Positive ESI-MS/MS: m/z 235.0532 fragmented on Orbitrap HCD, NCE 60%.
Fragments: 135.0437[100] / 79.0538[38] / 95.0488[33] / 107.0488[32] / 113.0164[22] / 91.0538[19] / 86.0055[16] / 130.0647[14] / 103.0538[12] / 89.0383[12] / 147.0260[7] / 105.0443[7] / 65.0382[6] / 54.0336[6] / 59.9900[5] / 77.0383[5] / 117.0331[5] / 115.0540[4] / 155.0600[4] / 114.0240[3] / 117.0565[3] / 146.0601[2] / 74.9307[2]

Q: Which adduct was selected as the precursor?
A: [M+H]+
Q: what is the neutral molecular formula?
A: C11H10N2O2S
Q: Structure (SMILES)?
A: Nc1ncc(Cc2cccc(C(=O)O)c2)s1
